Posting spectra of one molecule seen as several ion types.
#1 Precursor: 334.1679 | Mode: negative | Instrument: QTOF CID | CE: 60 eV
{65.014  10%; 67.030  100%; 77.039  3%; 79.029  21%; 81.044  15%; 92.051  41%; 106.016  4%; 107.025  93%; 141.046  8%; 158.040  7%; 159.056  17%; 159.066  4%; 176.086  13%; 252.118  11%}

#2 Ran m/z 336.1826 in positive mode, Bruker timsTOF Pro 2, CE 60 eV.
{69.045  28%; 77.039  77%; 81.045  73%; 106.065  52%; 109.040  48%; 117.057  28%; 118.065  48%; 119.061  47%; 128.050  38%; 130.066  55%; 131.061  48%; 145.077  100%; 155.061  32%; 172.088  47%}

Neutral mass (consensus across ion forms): 335.1752 from 334.1679 as [M-H]-, 335.1753 from 336.1826 as [M+H]+
Question: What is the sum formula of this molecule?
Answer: C19H21N5O
Question: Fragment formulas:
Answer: from the [M+H]+ precursor, 145.077 C9H9N2+, 118.065 C8H8N+, 109.040 C5H5N2O+, 81.045 C4H5N2+, 77.039 C6H5+
Question: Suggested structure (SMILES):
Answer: c1cncn1CC(=O)Nc1cc(C2CCCC2)nn1-c1ccccc1
Question: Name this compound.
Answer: N-(3-cyclopentyl-1-phenyl-1H-pyrazol-5-yl)-2-(1H-imidazol-1-yl)acetamide
